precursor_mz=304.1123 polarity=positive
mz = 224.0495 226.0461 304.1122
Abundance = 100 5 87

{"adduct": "[M+H]+", "candidate_formulas": "C12H18FN3O3S (-0.9 ppm), C13H22NO3PS (-2.6 ppm), C15H17N3O2S (+2.9 ppm), C20H14FNO (-3.0 ppm), C13H19FNO4P (+4.8 ppm); 44 CHNOPSFCl formulas within 10 ppm", "formula": "C15H17N3O2S", "fragments": "224.0495 C9H10N3O2S+", "rdbe": "9", "smiles": "Cc1nc(-c2cnn(C)c2)sc1C(=O)OC1(C2CC2)CC1", "instrument": "Bruker timsTOF Pro 2", "collision_energy": "20 eV", "ccs": "175.6"}
